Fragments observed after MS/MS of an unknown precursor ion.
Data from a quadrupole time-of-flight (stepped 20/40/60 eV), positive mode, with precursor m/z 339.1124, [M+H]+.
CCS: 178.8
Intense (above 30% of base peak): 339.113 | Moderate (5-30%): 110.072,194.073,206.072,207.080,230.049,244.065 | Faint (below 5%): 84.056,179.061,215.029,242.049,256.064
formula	C17H15ClN6
groups	aniline nitrogen, nitrile, benzene ring, pyridine, aryl chloride
smiles	Cc1cc(Cl)c2ncc(C#N)c(N3CCn4nc(C)nc4C3)c2c1
name	8-chloro-6-methyl-4-{2-methyl-5H,6H,7H,8H-[1,2,4]triazolo[1,5-a]pyrazin-7-yl}quinoline-3-carbonitrile
